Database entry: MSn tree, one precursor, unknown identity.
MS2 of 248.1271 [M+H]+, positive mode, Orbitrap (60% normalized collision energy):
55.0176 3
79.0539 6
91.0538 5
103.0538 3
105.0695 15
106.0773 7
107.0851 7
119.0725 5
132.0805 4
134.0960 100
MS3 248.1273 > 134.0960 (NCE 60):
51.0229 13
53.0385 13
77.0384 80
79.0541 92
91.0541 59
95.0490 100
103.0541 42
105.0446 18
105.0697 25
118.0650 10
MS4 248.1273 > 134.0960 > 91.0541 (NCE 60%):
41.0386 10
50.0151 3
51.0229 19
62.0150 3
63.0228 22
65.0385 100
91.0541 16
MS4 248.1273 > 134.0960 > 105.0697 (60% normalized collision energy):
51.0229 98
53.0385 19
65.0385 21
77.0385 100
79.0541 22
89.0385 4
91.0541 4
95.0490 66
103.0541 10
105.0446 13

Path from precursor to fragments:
C14H18NO3+ -(C5H6O3)-> C9H12N+ -(C2H5N)-> C7H7+
C14H18NO3+ -(C5H6O3)-> C9H12N+ -(CH3N)-> C8H9+
FORMULA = C14H17NO3
NAME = 1-(3,4-dimethylphenyl)-6-oxopiperidine-3-carboxylic acid
SMILES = Cc1ccc(N2CC(C(=O)O)CCC2=O)cc1C
